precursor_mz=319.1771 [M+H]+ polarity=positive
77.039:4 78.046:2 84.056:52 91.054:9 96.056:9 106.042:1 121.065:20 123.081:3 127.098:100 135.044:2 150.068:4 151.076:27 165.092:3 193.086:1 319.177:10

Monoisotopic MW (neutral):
318.1692
Which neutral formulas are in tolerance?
C16H22N4O3 (+2.0 ppm), C14H19FN8 (-5.8 ppm), C15H26O7 (+6.2 ppm), C9H19FN10O2 (+6.8 ppm), C16H25ClF2N2 (+7.5 ppm); 23 CHNOPSFCl formulas within 10 ppm
Neutral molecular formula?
C16H22N4O3
Major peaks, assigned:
151.076 C9H11O2+, 127.098 C5H11N4+, 84.056 C3H6N3+
Which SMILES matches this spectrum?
COc1ccc(OC)c(CCC(=O)N(C)Cc2nc(C)n[nH]2)c1
Compound:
3-(2,5-dimethoxyphenyl)-N-methyl-N-[(3-methyl-1H-1,2,4-triazol-5-yl)methyl]propanamide
Instrument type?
Bruker timsTOF Pro 2
Which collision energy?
stepped 20/40/60 eV
Collision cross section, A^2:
167.9
